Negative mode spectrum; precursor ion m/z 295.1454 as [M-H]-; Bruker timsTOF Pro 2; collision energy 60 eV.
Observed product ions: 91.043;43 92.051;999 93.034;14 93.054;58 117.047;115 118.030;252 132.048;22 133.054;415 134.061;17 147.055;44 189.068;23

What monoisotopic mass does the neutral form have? 296.1525
Which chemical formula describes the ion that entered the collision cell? C18H19N2O2-
What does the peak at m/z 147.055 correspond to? C8H7N2O-
Which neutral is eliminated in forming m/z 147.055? C10H12O
Which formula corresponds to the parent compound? C18H20N2O2
Total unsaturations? 10
Best-matching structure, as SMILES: CC(=O)Nc1ccc(C(=O)NCCCc2ccccc2)cc1
What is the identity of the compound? 4-acetamido-N-(3-phenylpropyl)benzamide
